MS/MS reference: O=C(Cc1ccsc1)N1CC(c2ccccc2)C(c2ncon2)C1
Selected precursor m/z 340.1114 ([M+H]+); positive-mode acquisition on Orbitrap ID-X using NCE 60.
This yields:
+++ (30-100%): [94.040 [C4H4N3+]; 97.010 [C5H5S+]]
++ (5-30%): [112.050 [C4H6N3O+]]
+ (0-5%): [93.044 [C5H5N2+]; 117.070 [C9H9+]; 129.069 [C10H9+]; 144.080 [C10H10N+]]
